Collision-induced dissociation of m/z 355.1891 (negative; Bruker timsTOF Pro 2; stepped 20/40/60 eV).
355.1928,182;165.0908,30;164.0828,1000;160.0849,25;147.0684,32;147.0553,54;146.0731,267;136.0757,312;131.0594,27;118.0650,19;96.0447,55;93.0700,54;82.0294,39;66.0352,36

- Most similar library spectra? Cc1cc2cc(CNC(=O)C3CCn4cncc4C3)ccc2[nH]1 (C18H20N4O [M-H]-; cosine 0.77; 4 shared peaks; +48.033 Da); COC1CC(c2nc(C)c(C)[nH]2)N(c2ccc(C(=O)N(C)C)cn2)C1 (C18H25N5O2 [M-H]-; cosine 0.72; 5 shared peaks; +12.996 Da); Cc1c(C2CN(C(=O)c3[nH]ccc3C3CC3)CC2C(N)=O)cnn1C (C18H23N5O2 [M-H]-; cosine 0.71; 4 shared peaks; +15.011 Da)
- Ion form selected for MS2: [M-H]-
- Composition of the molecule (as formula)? C18H24N6O2
- Main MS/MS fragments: 164.0828 C8H10N3O-; 146.0731 C8H8N3-; 136.0757 C8H10NO-
- Give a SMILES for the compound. C#CCCC1(CCC(=O)NC2CCC(=O)N(C)C2c2nccn2C)N=N1
